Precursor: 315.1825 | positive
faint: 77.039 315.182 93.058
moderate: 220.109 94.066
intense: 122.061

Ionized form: [M+H]+. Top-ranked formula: C17H22N4O2. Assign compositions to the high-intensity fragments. 220.109 C11H14N3O2+, 122.061 C7H8NO+, 94.066 C6H8N+. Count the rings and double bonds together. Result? 9. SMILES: Cc1nnc(C2CC23CCN(C(=O)c2c(C)ccn2C)CC3)o1. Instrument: Bruker timsTOF Pro 2. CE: 20/40/60 eV combined. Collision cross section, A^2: 170.1.
